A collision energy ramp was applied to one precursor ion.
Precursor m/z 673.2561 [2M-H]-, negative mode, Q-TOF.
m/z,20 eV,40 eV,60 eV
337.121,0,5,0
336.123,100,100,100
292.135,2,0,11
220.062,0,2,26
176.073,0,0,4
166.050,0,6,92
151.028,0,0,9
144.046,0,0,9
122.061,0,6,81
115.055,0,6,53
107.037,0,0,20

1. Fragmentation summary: 336.123 C20H18NO4-, 292.135 C19H18NO2-, 220.062 C11H10NO4-, 166.050 C8H8NO3-, 122.061 C7H8NO-, 115.055 C9H7-
2. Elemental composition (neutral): C20H19NO4
3. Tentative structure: COc1cc(NC(=O)C2CC23CCc2ccccc23)ccc1C(=O)O
